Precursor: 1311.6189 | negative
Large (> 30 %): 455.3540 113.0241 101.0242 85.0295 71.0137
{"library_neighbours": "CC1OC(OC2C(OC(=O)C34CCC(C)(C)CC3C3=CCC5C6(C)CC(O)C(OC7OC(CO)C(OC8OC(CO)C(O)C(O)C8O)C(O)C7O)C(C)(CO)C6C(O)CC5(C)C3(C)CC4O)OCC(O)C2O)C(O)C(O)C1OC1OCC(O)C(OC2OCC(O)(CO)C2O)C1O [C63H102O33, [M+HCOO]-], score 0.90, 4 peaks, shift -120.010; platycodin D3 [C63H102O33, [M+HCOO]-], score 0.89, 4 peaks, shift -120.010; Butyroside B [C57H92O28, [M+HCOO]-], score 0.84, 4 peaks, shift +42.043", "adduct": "[M+HCOO]-", "formula": "C60H98O28", "fragments": "113.0241 C5H5O3-; 101.0242 C4H5O3-; 85.0295 C4H5O2-; 71.0137 C3H3O2-", "diagnostic_ions": "113.0241 = hexuronic-acid or hexose ring fragment", "class": "Lipids and lipid-like molecules / Prenol lipids", "np_class": "Terpenoids; Triterpenoids", "smiles": "CC1(C)CCC2(C(=O)OC3OC(CO)C(O)C(O)C3O)CCC3(C)C(=CCC4C5(C)CCC(OC6OC(CO)C(O)C(OC7OC(CO)C(O)C(OC8OC(CO)C(O)C(O)C8O)C7O)C6OC6OC(CO)C(O)C(O)C6O)C(C)(C)C5CCC43C)C2C1", "name": "Congmunoside X", "instrument": "Orbitrap ID-X", "collision_energy": "merged NCE 15/20/60"}
